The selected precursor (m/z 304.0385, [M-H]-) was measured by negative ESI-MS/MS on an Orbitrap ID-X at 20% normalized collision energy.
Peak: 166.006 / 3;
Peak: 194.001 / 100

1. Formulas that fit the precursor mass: C15H12ClNO4 (+1.0 ppm), C14H12NO5P (+1.5 ppm), C9H4F5N7 (+3.1 ppm), C16H8ClN5 (-3.4 ppm), C9H7N9O2S (+4.7 ppm); 29 CHNOPSFCl formulas within 5 ppm
2. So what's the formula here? C15H12ClNO4
3. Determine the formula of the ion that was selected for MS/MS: C15H11ClNO4-
4. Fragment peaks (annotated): 194.001 C9H5ClNO2-; 166.006 C8H5ClNO-
5. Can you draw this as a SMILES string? Cc1ccc(Cl)c2c1NC(=O)C2(O)CC(=O)c1ccco1
